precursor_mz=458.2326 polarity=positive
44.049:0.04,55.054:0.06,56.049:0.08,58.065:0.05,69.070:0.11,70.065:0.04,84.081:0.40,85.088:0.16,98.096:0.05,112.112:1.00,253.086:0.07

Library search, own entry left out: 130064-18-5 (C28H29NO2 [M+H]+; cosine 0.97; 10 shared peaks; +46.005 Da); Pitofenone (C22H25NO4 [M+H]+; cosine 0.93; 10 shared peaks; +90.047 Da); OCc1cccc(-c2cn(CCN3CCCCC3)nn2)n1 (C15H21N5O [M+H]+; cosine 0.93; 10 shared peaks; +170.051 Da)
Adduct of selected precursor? [M+H]+
Mass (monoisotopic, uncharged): 457.2253
Formulas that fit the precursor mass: C29H31NO4 (0.0 ppm), C30H32FNS (+3.0 ppm), C20H30F3N7S (+3.9 ppm); 63 CHNOPSFCl formulas within 5 ppm
State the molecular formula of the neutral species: C29H31NO4
Parent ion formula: C29H32NO4+
Key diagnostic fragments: 84.081 = tetrahydropyridinium (piperidine type)
Connectivity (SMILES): CC1=C(c2ccc(O)cc2)C(c2ccc(OCCN3CCCCC3)cc2)Oc2cc(O)ccc21
Can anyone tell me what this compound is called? rac-Acolbifene
Instrument: Orbitrap ID-X
Which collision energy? 60% (normalized)
